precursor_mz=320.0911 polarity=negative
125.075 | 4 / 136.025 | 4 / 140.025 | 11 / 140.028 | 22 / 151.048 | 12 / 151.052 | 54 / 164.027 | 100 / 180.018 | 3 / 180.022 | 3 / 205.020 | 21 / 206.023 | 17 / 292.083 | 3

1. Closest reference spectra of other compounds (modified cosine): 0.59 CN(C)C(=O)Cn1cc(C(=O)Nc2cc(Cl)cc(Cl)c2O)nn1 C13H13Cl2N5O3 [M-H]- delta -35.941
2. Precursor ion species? [M-H]-
3. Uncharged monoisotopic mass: 321.0993
4. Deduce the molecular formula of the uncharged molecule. C14H16ClN5O2
5. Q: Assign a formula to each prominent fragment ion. 151.048 C5H5N5O-; 140.028 C7H7ClN-
6. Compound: N-(3-chloro-4-methylphenyl)-1-[(dimethylcarbamoyl)methyl]-1H-1,2,3-triazole-4-carboxamide
7. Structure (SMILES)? Cc1ccc(NC(=O)c2cn(CC(=O)N(C)C)nn2)cc1Cl
8. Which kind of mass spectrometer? Bruker timsTOF Pro 2
9. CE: 20 eV
10. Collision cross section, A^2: 182.3
